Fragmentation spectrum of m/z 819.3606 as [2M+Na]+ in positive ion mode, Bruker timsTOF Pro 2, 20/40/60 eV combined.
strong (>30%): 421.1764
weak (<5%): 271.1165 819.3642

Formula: C20H23FN6O2. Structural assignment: Cc1ccc(-c2noc(CCC(=O)Nc3ncn(C4CCCCC4)n3)n2)cc1F.
